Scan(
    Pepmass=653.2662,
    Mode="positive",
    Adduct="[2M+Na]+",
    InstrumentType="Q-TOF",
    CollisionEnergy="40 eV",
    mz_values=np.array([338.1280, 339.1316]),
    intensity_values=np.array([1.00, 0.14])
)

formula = C17H18FN3O2
